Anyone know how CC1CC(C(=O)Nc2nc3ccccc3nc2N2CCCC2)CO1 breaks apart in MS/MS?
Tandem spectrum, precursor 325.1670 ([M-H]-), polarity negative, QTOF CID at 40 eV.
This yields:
131.0501 5
132.0320 6
142.0411 4 C8H4N3-
144.0568 66 C8H6N3-
169.0523 7 C9H5N4-
181.0754 6
183.0715 3
185.0858 18 C10H9N4-
186.1047 24 C11H12N3-
209.0869 6
210.0665 5 C12H8N3O-
213.1147 100 C12H13N4-
214.1001 5 C12H12N3O-
235.1001 26 C14H11N4-
281.1398 43 C16H17N4O-
325.1682 30 C18H21N4O2-
